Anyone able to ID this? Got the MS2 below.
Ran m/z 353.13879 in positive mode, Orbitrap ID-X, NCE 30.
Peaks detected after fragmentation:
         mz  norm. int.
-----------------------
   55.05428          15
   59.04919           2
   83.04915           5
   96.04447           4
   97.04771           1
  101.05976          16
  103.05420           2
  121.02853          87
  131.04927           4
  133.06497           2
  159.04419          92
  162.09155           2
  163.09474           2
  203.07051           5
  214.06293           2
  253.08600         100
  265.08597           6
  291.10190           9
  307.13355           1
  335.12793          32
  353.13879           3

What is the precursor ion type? [M+H]+. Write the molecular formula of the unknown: C21H20O5. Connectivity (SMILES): C#CCOc1ccc(C(=O)c2ccc(OCCCCC(=O)O)cc2)cc1.
